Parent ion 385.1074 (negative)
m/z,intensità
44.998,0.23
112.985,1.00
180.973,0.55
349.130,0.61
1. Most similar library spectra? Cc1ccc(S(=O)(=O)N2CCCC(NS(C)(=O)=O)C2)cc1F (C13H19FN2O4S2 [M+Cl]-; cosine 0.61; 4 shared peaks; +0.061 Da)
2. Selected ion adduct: [M+Cl]-
3. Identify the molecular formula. C19H18N4O3
4. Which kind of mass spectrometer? Orbitrap ID-X
5. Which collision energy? NCE 20
